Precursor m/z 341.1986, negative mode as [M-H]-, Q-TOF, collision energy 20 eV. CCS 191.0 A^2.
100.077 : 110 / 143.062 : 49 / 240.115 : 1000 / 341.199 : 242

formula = C19H26N4O2
smiles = CC(C)(C)C(=O)NCCC(=O)NCCNc1ccc2ccccc2n1
